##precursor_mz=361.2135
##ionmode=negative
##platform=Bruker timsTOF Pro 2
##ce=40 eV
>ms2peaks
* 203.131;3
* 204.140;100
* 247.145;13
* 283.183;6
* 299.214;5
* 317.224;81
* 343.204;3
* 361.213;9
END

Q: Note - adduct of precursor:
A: [M-H]-
Q: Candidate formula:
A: C20H30N2O4
Q: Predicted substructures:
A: carboxylic acid, amide, tertiary amine, benzene ring, morpholine
Q: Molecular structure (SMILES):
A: CC1CN(Cc2ccc(C(=O)NC(C)(C)CCC(=O)O)cc2)CC(C)O1
Q: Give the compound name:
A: 4-({4-[(2,6-dimethylmorpholin-4-yl)methyl]phenyl}formamido)-4-methylpentanoic acid
